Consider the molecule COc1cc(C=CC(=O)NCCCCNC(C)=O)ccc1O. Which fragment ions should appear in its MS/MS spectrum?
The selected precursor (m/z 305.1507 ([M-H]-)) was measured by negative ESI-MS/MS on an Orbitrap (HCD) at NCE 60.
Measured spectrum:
intense (30-100%) at m/z 133.0296 [C8H5O2-] 134.0374 [C8H6O2-] 135.0452 [C8H7O2-] 175.0275 [C9H5NO3-] 176.0352 [C9H6NO3-].
moderate (5-30%) at m/z 41.9984 [CNO-] 106.0424 [C7H6O-] 147.0453 [C9H7O2-] 148.0531 [C9H8O2-] 161.0245 [C9H5O3-] 161.0609 [C10H9O2-] 162.0561 [C9H8NO2-] 190.0508 [C10H8NO3-] 204.0662 [C11H10NO3-] 247.1081 [C13H15N2O3-] 289.1183 [C15H17N2O4-].
faint (0-5%) at m/z 107.0503 [C7H7O-] 121.0296 [C7H5O2-] 148.0405 [C8H6NO2-] 162.0324 [C9H6O3-].
